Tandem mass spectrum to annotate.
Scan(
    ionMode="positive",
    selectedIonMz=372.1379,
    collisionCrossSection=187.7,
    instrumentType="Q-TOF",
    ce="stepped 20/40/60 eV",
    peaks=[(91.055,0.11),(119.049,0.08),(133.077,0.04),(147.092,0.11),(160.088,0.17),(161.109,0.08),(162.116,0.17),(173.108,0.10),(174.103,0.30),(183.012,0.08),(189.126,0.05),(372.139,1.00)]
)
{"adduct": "[M+H]+", "neutral_mass": "371.1304", "formula": "C19H21N3O3S", "smiles": "Cn1nccc1C1=CC2CCC(C1)N2S(=O)(=O)c1cccc2c1OCC2"}
